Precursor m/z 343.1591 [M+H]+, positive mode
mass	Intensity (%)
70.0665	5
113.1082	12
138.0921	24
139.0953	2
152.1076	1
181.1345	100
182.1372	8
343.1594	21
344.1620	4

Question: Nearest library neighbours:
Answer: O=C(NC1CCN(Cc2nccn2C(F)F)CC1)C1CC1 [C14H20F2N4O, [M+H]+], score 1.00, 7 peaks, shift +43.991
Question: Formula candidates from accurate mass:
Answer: C18H22N4OS (+1.1 ppm), C13H26O10 (-2.3 ppm), C14H22N4O6 (-6.2 ppm); 54 CHNOPSFCl formulas within 10 ppm
Question: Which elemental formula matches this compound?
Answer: C18H22N4OS
Question: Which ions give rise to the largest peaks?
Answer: 181.1345 C10H17N2O+; 138.0921 C8H12NO+; 113.1082 C6H13N2+; 70.0665 C4H8N+
Question: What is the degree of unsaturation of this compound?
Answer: 10
Question: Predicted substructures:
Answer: amide; tertiary amine; benzene ring; piperidine
Question: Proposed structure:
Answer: O=C(NC1CCN(Cc2nnc(-c3ccccc3)s2)CC1)C1CC1
Question: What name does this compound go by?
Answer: N-{1-[(5-phenyl-1,3,4-thiadiazol-2-yl)methyl]piperidin-4-yl}cyclopropanecarboxamide
Question: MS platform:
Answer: Bruker timsTOF Pro 2
Question: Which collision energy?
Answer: 20/40/60 eV combined
Question: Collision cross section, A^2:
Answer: 187.2
